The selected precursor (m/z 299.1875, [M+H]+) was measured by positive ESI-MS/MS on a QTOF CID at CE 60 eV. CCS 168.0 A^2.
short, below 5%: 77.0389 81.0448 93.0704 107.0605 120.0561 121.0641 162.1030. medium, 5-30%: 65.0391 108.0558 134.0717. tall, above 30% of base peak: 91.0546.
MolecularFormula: C17H22N4O
Structure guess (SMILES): COc1ccccc1CNC1CCCN(c2cccnn2)C1
